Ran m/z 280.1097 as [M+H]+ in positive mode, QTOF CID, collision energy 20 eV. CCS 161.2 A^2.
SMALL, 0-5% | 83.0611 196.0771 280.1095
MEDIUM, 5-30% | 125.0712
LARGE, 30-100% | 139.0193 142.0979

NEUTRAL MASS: 279.1019
PRECURSOR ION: C13H15FN3O3+
FRAGMENTS: 142.0979 C6H12N3O+, 139.0193 C7H4FO2+, 125.0712 C6H9N2O+
FORMULA: C13H14FN3O3
RDBE: 8
GROUPS: amide; phenol; benzene ring; aryl fluoride
SMILES: CCC(NC(=O)c1c(O)cccc1F)c1noc(C)n1
NAME: 2-fluoro-6-hydroxy-N-[1-(5-methyl-1,2,4-oxadiazol-3-yl)propyl]benzamide
